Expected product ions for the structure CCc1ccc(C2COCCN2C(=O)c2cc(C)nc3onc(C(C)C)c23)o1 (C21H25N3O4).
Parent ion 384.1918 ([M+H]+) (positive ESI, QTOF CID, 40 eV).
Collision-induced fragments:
121.065	181
133.040	96
135.056	123
160.051	174
161.035	401
176.074	68
177.058	198
204.078	999
218.093	53
257.093	56
CCS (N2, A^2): 188.0
